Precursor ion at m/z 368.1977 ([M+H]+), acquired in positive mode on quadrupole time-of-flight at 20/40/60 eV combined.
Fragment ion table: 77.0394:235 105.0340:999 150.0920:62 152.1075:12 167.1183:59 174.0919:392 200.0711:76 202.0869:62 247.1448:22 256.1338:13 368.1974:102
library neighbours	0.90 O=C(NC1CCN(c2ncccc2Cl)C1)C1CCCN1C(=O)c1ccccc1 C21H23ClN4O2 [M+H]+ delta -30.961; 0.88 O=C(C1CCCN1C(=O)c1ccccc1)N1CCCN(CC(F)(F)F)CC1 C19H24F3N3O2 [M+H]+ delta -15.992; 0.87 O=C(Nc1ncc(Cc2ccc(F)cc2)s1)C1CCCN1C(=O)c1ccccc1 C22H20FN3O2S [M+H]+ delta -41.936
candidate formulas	C21H25N3O3 (+2.3 ppm), C11H23F6N7 (-4.1 ppm), C16H25F4N3O2 (+5.8 ppm), C11H29N9OS2 (-8.8 ppm); 46 CHNOPSFCl formulas within 10 ppm
formula	C21H25N3O3
fragments	174.0919 C11H12NO+; 105.0340 C7H5O+; 77.0394 C6H5+
diagnostic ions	105.0340 = benzoyl, 77.0394 = phenyl
smiles	O=C(c1ccccc1)N1CCCC1c1nc(C2CCOC3(CCC3)C2)no1
